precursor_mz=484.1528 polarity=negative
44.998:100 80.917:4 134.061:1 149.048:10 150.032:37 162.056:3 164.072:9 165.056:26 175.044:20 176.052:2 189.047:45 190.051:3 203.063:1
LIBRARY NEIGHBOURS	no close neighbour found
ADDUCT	[M+HCOO]-
FORMULA	C23H22FN3O5
PRECURSOR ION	C24H23FN3O7-
FRAGMENTS	190.051 C10H8NO3-, 189.047 C10H6FN2O-, 165.056 C9H9O3-, 164.072 C9H10NO2-, 149.048 C8H7NO2-
SMILES	COc1cc(C(C)=O)ccc1OCC(=O)NCCn1nc(-c2ccc(F)cc2)ccc1=O
INSTRUMENT	Orbitrap ID-X
COLLISION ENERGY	60% (normalized)
